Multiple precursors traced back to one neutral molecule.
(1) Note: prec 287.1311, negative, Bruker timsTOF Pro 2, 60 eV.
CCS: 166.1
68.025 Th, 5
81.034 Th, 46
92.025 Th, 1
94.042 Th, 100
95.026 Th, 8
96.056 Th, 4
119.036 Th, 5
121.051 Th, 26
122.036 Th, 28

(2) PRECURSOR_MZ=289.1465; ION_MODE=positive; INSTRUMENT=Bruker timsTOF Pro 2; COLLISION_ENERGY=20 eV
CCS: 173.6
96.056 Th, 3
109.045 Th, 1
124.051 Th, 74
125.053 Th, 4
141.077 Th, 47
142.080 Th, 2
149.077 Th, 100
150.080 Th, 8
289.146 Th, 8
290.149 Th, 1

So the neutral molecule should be 288.1384 from 287.1311 as [M-H]-; 288.1392 from 289.1465 as [M+H]+.
Formula	C15H17FN4O
Fragments	from the [M-H]- precursor, 122.036 C5H4N3O-; 121.051 C5H5N4-; 119.036 C5H3N4-; 94.042 C4H4N3-; 81.034 C5H5O-
Smiles	O=C(CCc1nnc[nH]1)NC1CCCc2ccc(F)cc21
